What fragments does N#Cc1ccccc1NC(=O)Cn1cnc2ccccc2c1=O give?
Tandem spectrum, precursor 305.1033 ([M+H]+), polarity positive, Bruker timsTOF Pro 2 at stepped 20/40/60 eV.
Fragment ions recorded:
Intense, over 30%: 102.0340 [C7H4N+] 129.0453 [C8H5N2+] 130.0292 [C8H4NO+] 159.0559 [C9H7N2O+] 187.0509 [C10H7N2O2+]
Moderate, 5 to 30%: 104.0498 [C7H6N+] 131.0595 [C8H7N2+] 147.0559 [C8H7N2O+] 305.1036 [C17H13N4O2+]
Faint, up to 5%: 77.0386 [C6H5+] 92.0494 [C6H6N+] 120.0447 [C7H6NO+]
Collision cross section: 168.0
